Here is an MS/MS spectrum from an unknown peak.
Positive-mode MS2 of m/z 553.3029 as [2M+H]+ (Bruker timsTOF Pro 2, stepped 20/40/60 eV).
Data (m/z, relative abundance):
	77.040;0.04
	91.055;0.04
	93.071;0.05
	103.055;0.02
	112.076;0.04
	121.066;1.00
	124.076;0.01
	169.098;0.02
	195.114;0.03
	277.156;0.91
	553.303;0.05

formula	C15H20N2O3
smiles	CC1(C(=O)N2CCCc3occc3C2)CCC(=O)NC1
